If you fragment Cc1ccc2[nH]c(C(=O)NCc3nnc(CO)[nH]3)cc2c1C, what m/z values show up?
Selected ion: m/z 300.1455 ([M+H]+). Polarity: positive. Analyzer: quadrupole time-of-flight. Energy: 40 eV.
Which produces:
peaks <- data.frame(masses = c(172.076, 144.081, 117.070, 146.097, 137.046),
  heights = c(100, 39, 34, 3, 2))
Collision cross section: 180.7
